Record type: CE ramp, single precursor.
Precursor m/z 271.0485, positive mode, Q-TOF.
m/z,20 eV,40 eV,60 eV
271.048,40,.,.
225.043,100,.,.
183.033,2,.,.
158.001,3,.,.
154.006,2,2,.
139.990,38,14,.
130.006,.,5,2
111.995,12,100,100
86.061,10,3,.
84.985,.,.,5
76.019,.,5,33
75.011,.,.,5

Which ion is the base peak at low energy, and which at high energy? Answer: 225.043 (C10H10ClN2O2+) and 111.995 (C5H3ClN+), respectively.
adduct	[M+H]+
fragments	225.043 C10H10ClN2O2+; 139.990 C6H3ClNO+; 111.995 C5H3ClN+; 86.061 C4H8NO+; 76.019 C5H2N+
formula	C11H11ClN2O4
smiles	O=C(O)C1CN(C(=O)c2ccc(Cl)cn2)CCO1
name	4-(5-chloropyridine-2-carbonyl)morpholine-2-carboxylic acid
